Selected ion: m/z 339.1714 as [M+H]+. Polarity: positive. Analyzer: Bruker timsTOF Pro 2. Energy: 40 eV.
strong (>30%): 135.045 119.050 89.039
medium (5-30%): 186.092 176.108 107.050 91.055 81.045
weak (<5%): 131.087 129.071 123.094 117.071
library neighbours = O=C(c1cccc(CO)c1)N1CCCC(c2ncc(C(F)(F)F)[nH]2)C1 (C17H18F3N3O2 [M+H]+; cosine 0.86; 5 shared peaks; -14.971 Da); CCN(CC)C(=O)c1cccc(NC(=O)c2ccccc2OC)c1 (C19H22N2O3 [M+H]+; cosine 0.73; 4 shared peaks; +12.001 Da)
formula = C20H22N2O3
fragments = 135.045 C8H7O2+, 119.050 C8H7O+, 107.050 C7H7O+, 91.055 C7H7+, 89.039 C7H5+
diagnostic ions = 91.055 = benzyl/tropylium
smiles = CN1C(=O)CC(CNC(=O)c2cccc(CO)c2)C1c1ccccc1
